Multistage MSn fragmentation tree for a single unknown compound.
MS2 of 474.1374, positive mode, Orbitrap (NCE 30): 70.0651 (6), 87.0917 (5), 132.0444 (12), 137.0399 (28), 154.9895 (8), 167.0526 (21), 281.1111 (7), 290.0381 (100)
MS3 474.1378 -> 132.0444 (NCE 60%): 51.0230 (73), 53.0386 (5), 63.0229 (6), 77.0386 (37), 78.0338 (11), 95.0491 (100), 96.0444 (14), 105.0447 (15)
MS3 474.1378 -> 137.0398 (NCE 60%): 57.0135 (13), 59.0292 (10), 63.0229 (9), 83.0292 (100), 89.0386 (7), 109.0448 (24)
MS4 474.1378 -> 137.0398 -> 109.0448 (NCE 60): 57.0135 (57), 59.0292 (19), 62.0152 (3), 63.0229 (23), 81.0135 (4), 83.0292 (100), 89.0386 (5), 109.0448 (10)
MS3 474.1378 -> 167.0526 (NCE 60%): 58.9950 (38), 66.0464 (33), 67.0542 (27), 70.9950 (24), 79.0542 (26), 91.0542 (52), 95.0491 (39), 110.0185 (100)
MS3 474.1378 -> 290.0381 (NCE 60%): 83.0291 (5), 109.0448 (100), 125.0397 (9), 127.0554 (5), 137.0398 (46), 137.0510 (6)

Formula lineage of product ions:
C27H22ClFN3O2+ -(C19H16ClFN2O)-> C8H6NO+
C27H22ClFN3O2+ -(C19H16ClN3O)-> C8H6FO+ -(CO)-> C7H6F+
C27H22ClFN3O2+ -(C12H12N2)-> C15H10ClFNO2+
{"adduct": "[M+H]+", "formula": "C27H21ClFN3O2", "name": "Lixivaptan", "smiles": "Cc1ccc(F)cc1C(=O)Nc1ccc(C(=O)N2Cc3cccn3Cc3ccccc32)c(Cl)c1"}
